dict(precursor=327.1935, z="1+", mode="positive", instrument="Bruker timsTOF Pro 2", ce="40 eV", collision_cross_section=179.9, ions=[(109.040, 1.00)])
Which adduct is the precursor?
[M+H]+
Which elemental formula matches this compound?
C17H22N6O
Peak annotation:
109.040 C5H5N2O+
Assign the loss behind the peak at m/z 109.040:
C12H18N4
Suggested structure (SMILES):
Cn1cc(C(=O)N2CC(c3nc(C4CC4)n[nH]3)C(C3CC3)C2)cn1
Proposed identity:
3-cyclopropyl-5-[(3R,4R)-4-cyclopropyl-1-(1-methyl-1H-pyrazole-4-carbonyl)pyrrolidin-3-yl]-1H-1,2,4-triazole
